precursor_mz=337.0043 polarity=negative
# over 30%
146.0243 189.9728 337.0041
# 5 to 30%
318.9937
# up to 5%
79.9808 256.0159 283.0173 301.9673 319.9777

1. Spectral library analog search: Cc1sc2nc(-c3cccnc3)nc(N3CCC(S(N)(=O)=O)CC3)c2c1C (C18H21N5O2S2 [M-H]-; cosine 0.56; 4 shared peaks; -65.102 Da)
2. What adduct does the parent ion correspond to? [M-H]-
3. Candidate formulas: C13H8F2N4OS2 (+2.4 ppm), C8H16Cl2N2O6S (+2.9 ppm), C12H4F6N2O3 (-3.1 ppm), C14H11ClN2O4S (-3.6 ppm), C9H8F2N4O6S (-5.0 ppm); 61 CHNOPSFCl formulas within 5 ppm
4. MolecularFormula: C14H11ClN2O4S
5. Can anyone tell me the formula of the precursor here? C14H10ClN2O4S-
6. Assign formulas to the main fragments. 318.9937 C14H8ClN2O3S-, 283.0173 C14H7N2O3S-, 256.0159 C14H7ClNO2-, 189.9728 C6H5ClNO2S-, 146.0243 C8H4NO2-
7. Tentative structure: NS(=O)(=O)c1cc(C2(O)NC(=O)c3ccccc32)ccc1Cl
8. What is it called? chlorthalidone
9. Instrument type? Orbitrap ID-X
10. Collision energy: NCE 20%
